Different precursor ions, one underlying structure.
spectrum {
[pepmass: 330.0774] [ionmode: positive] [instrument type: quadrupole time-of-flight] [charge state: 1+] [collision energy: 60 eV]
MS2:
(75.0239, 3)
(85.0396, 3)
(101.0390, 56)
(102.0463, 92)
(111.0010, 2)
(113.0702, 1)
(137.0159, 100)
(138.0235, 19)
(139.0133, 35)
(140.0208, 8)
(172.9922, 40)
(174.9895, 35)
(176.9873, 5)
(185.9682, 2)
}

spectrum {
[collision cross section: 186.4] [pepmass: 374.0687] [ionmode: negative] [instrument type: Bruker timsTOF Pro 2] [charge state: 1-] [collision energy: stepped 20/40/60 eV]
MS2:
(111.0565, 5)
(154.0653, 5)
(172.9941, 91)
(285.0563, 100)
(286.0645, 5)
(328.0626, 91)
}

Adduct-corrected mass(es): 329.0701 from 330.0774 as [M+H]+; 329.0705 from 374.0687 as [M+HCOO]-.
- State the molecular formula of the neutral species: C14H17Cl2N3O2
- Major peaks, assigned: from the [M+H]+ precursor, 172.9922 C8H7Cl2+, 138.0235 C8H7Cl+, 137.0159 C8H6Cl+, 102.0463 C8H6+, 101.0390 C8H5+
- Give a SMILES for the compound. CC(C(=O)NC1CCN(C(N)=O)C1)c1ccc(Cl)c(Cl)c1
